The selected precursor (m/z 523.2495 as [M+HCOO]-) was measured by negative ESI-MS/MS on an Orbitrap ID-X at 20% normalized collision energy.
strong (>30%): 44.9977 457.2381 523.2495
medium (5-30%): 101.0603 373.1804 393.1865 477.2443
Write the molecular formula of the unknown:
C27H36F2O5
Inferred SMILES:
CCCCC(=O)OCC(=O)C1C(C)CC2C3CC(F)C4=CC(=O)C=CC4(C)C3(F)C(O)CC21C
Exam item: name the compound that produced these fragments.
diflucortolone valerate
